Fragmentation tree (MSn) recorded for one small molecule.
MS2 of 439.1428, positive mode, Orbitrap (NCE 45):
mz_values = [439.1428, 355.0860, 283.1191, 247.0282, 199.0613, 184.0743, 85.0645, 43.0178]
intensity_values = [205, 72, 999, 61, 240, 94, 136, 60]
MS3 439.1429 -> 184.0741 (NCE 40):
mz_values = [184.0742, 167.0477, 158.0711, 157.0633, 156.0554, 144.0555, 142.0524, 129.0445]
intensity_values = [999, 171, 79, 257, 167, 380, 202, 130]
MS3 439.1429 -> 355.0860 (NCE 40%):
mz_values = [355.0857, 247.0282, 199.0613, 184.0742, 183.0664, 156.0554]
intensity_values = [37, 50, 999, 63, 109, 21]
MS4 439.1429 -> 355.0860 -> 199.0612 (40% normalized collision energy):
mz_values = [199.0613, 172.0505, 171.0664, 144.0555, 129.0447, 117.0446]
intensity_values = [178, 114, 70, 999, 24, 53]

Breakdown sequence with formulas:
C22H23N4O4S+ -(C5H8O)-> C17H15N4O3S+
1. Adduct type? [M+H]+
2. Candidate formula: C22H22N4O4S
3. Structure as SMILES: COc1ccc(S(=O)(=O)c2c(N)n(CC3CCCO3)c3nc4ccccc4nc23)cc1
